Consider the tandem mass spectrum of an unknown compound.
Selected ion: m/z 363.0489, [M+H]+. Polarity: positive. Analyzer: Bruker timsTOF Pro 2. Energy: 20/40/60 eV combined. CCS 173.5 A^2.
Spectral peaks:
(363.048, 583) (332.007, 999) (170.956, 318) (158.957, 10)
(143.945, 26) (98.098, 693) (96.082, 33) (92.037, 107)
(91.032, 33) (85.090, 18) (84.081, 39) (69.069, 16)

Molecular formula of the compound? C12H19BrN4O2S. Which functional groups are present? secondary amine; aniline nitrogen; sulfonamide; pyridine; piperidine; aryl bromide. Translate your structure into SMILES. CNCC1CCN(S(=O)(=O)c2cc(Br)cnc2N)CC1. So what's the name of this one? 5-bromo-3-({4-[(methylamino)methyl]piperidin-1-yl}sulfonyl)pyridin-2-amine.
